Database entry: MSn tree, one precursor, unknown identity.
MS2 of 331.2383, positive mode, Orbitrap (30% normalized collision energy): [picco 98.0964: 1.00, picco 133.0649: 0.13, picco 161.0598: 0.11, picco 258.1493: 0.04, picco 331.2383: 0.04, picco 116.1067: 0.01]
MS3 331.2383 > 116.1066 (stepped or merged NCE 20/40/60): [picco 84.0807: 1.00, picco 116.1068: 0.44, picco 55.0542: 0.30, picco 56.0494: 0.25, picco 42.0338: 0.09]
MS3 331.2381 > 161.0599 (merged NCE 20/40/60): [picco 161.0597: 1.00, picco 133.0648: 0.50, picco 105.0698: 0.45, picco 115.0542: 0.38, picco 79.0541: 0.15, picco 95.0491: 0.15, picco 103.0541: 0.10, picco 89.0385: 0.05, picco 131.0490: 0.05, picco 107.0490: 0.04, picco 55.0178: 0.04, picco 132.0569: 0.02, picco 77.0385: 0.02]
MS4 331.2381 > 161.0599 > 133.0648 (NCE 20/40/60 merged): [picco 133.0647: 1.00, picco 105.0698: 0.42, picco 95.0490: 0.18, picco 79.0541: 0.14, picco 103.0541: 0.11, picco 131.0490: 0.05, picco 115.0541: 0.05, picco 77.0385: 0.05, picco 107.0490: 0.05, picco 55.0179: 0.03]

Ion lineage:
C20H31N2O2+ -(C10H22N2)-> C10H9O2+ -(CO)-> C9H9O+
adduct: [M+H]+
formula: C20H30N2O2
name: rac-3-[(1R,2R)-2-{4-[(diethylamino)methyl]piperidine-1-carbonyl}cyclopropyl]phenol
smiles: CCN(CC)CC1CCN(C(=O)C2CC2c2cccc(O)c2)CC1
